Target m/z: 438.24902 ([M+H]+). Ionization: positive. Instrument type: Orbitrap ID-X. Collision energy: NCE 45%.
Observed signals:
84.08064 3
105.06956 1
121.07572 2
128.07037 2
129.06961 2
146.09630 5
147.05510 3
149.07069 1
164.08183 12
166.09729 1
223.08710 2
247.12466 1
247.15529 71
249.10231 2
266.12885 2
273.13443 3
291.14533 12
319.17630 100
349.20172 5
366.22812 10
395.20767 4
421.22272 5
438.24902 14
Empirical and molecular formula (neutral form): C24H31N5O3
Annotated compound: ETHYL 4-[2-(3-PHENYLPIPERAZIN-1-YL)PYRIDINE-4-AMIDO]PIPERIDINE-1-CARBOXYLATE
Connectivity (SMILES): CCOC(=O)N1CCC(NC(=O)c2ccnc(N3CCNC(c4ccccc4)C3)c2)CC1
